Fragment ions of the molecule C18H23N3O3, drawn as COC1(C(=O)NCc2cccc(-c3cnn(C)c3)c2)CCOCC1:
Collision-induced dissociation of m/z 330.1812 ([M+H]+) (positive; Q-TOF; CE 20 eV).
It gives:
171.093 / 45; 200.119 / 11
268.145 / 100; 298.156 / 18
330.182 / 9
